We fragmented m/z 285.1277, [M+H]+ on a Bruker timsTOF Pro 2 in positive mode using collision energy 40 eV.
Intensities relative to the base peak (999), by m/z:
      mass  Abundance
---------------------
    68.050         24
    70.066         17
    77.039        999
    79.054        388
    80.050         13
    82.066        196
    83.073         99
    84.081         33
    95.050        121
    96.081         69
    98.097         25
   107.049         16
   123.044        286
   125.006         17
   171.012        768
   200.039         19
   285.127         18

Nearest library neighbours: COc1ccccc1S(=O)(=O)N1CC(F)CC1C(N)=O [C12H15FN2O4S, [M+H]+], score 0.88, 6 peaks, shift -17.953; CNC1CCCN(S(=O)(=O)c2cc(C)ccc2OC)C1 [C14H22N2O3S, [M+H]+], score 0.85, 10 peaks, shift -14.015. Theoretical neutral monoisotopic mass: 284.1195. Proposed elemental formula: C13H20N2O3S. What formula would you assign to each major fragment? 171.012 C7H7O3S+, 95.050 C6H7O+, 82.066 C5H8N+, 79.054 C6H7+, 77.039 C6H5+. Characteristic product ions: 77.039 = phenyl. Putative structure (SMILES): CNCC1CCN(S(=O)(=O)c2ccccc2OC)C1.
